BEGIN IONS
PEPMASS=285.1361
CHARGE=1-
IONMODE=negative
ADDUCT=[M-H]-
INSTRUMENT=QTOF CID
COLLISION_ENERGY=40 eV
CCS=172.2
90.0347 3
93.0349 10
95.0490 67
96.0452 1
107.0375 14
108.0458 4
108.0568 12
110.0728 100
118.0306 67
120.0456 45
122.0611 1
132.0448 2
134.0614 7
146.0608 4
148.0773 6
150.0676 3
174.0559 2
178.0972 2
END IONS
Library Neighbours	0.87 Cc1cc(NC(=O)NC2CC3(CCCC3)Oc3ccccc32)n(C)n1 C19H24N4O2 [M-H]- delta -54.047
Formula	C15H18N4O2
Smiles	c1c(C)nn(C)c1NC(=O)CN1CCOc2ccccc21
